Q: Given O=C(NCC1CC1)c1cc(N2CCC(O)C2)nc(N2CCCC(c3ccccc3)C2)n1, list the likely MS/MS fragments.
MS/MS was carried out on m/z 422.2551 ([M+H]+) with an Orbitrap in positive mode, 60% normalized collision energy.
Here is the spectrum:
strong (>30%): 55.0541 70.0649 137.0709 187.1232
medium (5-30%): 68.0492 70.0285 160.1122 238.1345
